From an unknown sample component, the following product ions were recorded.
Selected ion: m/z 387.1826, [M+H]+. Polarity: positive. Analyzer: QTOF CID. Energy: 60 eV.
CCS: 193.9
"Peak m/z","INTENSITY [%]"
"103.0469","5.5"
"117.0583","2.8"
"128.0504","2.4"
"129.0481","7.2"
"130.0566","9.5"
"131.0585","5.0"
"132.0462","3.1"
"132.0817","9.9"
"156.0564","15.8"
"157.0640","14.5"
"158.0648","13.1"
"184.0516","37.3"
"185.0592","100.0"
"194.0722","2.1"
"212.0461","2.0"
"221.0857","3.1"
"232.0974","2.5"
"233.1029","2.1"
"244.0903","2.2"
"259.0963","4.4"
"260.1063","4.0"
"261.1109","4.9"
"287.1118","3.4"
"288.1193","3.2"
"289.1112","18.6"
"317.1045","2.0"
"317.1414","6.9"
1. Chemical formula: C23H22N4O2
2. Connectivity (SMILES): CC(C)n1ncc2c(C(=O)N3CCCc4ccccc43)cc(-c3ccco3)nc21
3. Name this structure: 1-[6-(furan-2-yl)-1-(propan-2-yl)-1H-pyrazolo[3,4-b]pyridine-4-carbonyl]-1,2,3,4-tetrahydroquinoline
